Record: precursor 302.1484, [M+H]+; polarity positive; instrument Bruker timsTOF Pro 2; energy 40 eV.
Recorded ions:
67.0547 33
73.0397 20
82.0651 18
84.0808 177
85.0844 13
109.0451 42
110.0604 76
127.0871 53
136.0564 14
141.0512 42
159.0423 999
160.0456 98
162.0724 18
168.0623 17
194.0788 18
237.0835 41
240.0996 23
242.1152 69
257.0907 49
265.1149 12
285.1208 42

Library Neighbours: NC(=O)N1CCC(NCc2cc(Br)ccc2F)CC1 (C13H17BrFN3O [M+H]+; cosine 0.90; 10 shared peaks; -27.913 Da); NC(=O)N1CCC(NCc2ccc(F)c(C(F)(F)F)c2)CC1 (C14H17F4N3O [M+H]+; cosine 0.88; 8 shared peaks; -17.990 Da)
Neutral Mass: 301.1402
Candidate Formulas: C14H18F3N3O (+3.1 ppm), C7H15F4N9 (+8.2 ppm), C9H21F2N5O2S (+9.0 ppm); 29 CHNOPSFCl formulas within 10 ppm
Formula: C14H18F3N3O
Groups: secondary amine; urea; benzene ring; piperidine; trifluoromethyl
Smiles: NC(=O)N1CCC(NCc2ccccc2C(F)(F)F)CC1
